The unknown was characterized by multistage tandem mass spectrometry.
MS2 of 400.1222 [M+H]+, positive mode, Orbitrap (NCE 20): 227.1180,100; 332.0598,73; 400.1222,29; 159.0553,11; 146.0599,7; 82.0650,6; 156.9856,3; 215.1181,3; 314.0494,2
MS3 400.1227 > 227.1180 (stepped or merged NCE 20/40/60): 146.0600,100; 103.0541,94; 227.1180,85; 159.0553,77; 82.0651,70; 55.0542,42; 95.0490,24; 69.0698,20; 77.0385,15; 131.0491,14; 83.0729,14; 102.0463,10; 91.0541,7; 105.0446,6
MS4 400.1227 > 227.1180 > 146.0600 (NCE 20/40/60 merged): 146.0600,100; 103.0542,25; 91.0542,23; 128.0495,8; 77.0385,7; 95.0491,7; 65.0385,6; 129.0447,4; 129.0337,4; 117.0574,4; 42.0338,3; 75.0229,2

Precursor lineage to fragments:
C21H20ClFN3O2+ -(C7H5ClFNO)-> C14H15N2O+
FORMULA	C21H19ClFN3O2
SMILES	O=C(NCc1nn(C2CCCC2)c(=O)c2ccccc12)c1c(F)cccc1Cl
